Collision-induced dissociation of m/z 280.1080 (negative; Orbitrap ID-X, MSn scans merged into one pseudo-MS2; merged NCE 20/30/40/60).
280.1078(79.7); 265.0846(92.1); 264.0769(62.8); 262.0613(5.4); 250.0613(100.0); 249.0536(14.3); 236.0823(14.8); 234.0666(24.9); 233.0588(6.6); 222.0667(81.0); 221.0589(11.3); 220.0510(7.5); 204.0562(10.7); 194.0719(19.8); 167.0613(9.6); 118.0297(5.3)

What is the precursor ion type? [M-H]-. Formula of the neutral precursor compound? C16H15N3O2. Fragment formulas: 265.0846 C15H11N3O2-, 264.0769 C15H10N3O2-, 250.0613 C14H8N3O2-, 249.0536 C14H7N3O2-, 236.0823 C14H10N3O-, 234.0666 C14H8N3O-, 222.0667 C13H8N3O-, 221.0589 C13H7N3O-. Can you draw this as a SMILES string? COc1cc2ncnc(Nc3ccccc3)c2cc1OC.
